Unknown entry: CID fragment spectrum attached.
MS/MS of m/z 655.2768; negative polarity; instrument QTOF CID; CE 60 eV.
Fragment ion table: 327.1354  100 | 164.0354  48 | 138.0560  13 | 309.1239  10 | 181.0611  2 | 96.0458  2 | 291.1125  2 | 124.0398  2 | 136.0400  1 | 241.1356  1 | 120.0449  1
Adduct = [2M-H]-
Neutral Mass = 328.1423
Precursor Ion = C36H39N4O8-
Fragments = 327.1354 C18H19N2O4-, 164.0354 C8H6NO3-, 138.0560 C7H8NO2-
Formula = C18H20N2O4
Rdbe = 10
Groups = amide, alcohol, benzene ring, pyridine
Smiles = Cc1cc(O)cc(=O)n1CC(=O)NC1c2ccccc2CCC1O
